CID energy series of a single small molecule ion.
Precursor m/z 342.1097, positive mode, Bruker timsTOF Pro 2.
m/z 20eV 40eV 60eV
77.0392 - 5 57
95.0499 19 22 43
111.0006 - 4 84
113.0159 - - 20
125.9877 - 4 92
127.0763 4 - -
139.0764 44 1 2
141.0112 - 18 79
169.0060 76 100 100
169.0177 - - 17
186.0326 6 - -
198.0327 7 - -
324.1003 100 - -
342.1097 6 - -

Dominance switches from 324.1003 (C17H19KNO3+) to 169.0060 (C9H6KO+) across the collision energy range.
Adduct	[M+K]+
Fragments	324.1003 C17H19KNO3+; 169.0177 C10H3NO2+; 169.0060 C9H6KO+; 139.0764 C8H11O2+; 95.0499 C6H7O+; 77.0392 C6H5+
Formula	C17H21NO4
Smiles	CC1(C)CN(C(=O)CC2OC(=O)c3ccccc32)CCCO1
